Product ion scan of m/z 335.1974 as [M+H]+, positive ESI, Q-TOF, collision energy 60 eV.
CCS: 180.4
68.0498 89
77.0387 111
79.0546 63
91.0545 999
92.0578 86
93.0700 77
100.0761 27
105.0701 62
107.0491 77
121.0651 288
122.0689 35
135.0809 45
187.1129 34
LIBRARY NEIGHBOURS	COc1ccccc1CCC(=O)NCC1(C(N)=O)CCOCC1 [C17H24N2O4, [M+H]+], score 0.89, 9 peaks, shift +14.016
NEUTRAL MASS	334.1893
FORMULA	C18H26N2O4
FRAGMENTS	107.0491 C7H7O+, 93.0700 C7H9+, 91.0545 C7H7+, 77.0387 C6H5+, 68.0498 C4H6N+
DIAGNOSTIC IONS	77.0387 = phenyl
GROUPS	amide, methoxy, benzene ring, pyrrolidine
SMILES	COC1CC(C(N)=O)N(C(=O)COc2ccccc2C(C)(C)C)C1
NAME	(2S,4S)-1-[2-(2-tert-butylphenoxy)acetyl]-4-methoxypyrrolidine-2-carboxamide
